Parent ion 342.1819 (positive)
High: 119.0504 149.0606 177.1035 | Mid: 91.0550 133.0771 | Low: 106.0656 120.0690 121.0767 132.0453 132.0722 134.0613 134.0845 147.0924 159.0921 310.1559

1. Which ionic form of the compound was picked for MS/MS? [M+H]+
2. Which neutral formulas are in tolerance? C19H23N3O3 (+2.0 ppm), C17H25F2N3S (+2.6 ppm), C9H21F2N9O3 (+3.2 ppm), C9H24FN9O2S (-3.4 ppm), C14H21F2N7O (-8.6 ppm); 42 CHNOPSFCl formulas within 10 ppm
3. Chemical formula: C19H23N3O3
4. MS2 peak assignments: 177.1035 C10H13N2O+; 149.0606 C9H9O2+; 119.0504 C8H7O+
5. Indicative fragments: 91.0550 = benzyl/tropylium
6. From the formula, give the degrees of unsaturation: 10
7. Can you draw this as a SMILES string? c1(C(=O)NCc2cccc(N3CCOCC3)n2)ccccc1COC
8. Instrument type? Bruker timsTOF Pro 2
9. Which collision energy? 40 eV
10. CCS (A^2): 181.4
